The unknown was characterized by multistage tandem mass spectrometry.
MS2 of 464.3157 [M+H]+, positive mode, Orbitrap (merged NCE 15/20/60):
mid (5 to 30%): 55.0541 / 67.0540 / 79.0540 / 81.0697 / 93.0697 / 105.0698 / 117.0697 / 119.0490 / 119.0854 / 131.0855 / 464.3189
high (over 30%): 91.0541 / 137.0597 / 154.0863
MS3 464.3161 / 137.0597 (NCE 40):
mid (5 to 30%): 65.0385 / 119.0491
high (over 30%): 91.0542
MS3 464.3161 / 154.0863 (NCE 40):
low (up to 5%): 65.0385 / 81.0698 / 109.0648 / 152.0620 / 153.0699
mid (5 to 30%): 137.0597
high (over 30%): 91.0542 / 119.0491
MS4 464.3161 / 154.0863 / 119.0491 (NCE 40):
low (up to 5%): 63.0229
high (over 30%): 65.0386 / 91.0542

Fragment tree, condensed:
C30H42NO3+, minus C22H33NO gives C8H9O2+
C30H42NO3+, minus C22H30O gives C8H12NO2+, minus H5NO gives C8H7O+
Formula: C30H41NO3
Smiles: C(=O)(CCC=CCC=CCC=CCC=CCC=CCC=CCC)NCCc1ccc(O)c(O)c1
Name: dopamine-C22:6
